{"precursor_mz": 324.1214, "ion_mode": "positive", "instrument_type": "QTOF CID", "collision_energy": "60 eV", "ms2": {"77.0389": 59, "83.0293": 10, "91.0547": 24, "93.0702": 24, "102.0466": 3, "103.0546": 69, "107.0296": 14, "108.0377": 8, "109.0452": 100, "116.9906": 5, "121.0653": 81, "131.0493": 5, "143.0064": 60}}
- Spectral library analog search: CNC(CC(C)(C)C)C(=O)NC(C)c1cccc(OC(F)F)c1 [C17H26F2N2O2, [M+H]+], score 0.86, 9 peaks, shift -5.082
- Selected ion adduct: [M+H]+
- Anyone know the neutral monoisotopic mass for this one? 323.1133
- State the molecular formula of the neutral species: C17H16F3NO2
- Identify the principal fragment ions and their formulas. 121.0653 C8H9O+; 109.0452 C7H6F+; 103.0546 C8H7+; 91.0547 C7H7+; 77.0389 C6H5+
- Rings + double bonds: 9
- Name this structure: N-{1-[3-(difluoromethoxy)phenyl]ethyl}-2-(3-fluorophenyl)acetamide
- What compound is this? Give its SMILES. CC(NC(=O)Cc1cccc(F)c1)c1cccc(OC(F)F)c1
